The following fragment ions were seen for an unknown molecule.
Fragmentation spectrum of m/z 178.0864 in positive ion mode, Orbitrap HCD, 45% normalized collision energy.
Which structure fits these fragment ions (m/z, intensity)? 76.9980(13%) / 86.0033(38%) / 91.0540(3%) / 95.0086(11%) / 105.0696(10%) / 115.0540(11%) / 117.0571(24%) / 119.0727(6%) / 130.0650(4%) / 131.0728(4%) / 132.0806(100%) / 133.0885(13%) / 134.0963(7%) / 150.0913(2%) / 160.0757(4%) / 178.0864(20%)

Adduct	[M+H]+
Neutral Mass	177.0790
Precursor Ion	C10H12NO2+
Fragments	133.0885 C9H11N+, 132.0806 C9H10N+, 117.0571 C8H7N+, 115.0540 C9H7+, 105.0696 C8H9+
Neutral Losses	CH2O2 (formic acid (or H2O + CO)) to 132.0806
Diagnostic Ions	91.0540 = benzyl/tropylium
Formula	C10H11NO2
Rdbe	6
Groups	carboxylic acid; aniline nitrogen; benzene ring
Name	2-(2,3-dihydro-1H-indol-6-yl)acetic acid
Smiles	O=C(O)Cc1ccc2c(c1)NCC2
